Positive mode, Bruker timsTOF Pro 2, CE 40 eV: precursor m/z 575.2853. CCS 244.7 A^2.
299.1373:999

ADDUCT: [2M+Na]+
FORMULA: C15H20N2O3
